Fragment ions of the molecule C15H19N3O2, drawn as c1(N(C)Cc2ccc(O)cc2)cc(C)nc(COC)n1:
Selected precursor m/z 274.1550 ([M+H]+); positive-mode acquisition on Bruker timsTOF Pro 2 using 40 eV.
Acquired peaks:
strong (>30%): 107.0497 [C7H7O+] 136.0874 [C7H10N3+]
medium (5-30%): 77.0394 [C6H5+] 95.0609 [C5H7N2+] 109.0765 [C6H9N2+] 168.1139 [C8H14N3O+]
CCS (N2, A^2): 168.7
